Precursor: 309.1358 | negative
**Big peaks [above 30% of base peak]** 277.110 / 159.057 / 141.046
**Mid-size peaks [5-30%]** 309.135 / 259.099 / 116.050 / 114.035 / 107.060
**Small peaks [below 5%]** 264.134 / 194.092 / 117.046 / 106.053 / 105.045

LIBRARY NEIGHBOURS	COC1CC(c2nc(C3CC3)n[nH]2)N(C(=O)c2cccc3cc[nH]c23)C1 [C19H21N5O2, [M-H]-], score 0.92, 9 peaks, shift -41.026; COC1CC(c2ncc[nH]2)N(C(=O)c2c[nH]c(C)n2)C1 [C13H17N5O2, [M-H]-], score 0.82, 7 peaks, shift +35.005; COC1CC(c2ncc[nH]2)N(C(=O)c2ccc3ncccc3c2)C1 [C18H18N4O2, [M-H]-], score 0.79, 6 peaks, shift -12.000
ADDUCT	[M-H]-
CANDIDATE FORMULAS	C17H18N4O2 (+0.3 ppm), C9H22N6O4S (+2.4 ppm), C16H23ClN2O2 (-5.6 ppm), C17H23FO2S (+9.0 ppm); 32 CHNOPSFCl formulas within 10 ppm
FORMULA	C17H18N4O2
PRECURSOR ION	C17H17N4O2-
FRAGMENTS	277.110 C16H13N4O-; 159.057 C9H7N2O-; 141.046 C9H5N2-
SMILES	COC1CC(c2ncc[nH]2)N(C(=O)c2cccc3cc[nH]c23)C1
INSTRUMENT	Bruker timsTOF Pro 2
COLLISION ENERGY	stepped 20/40/60 eV
CCS	180.9
